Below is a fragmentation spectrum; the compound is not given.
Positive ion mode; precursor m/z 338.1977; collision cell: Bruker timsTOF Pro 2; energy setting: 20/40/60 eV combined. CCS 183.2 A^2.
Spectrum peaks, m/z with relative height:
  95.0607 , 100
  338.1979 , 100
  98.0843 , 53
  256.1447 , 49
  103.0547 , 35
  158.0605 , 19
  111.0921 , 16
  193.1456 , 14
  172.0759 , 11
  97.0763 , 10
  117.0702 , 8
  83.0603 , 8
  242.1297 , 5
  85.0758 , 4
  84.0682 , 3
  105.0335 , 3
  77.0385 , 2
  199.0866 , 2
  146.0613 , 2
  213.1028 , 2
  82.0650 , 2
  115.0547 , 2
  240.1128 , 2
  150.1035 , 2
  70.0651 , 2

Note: [M+H]+ assumed; M = 338.1977 - 1.0073 = 337.1904 Da.
We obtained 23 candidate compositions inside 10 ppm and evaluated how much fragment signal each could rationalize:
C19H23N5O +0.5 ppm, 98%
C16H24FN5O2 -2.9 ppm, 83%
C14H23F4N5 +4.3 ppm, 74%
C17H28N3O2P -4.4 ppm, 78%
C16H27N5OS -9.5 ppm, 81%
Formula C19H23N5O matches the most product ion signal (+0.5 ppm, 11 rings plus double bonds).
Consistent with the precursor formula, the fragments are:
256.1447 C15H18N3O+, loss of C4H6N2
193.1456 C10H17N4+, loss of C9H7NO
172.0759 C11H10NO+, loss of C8H14N4
158.0605 C10H8NO+, loss of C9H16N4
111.0921 C6H11N2+, loss of C13H13N3O
98.0843 C5H10N2+, loss of C14H14N3O
95.0607 C5H7N2+, loss of C14H17N3O
Everything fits Cn1ccnc1CN1CCN(Cc2ncc(-c3ccccc3)o2)CC1, a C19H23N5O molecule.
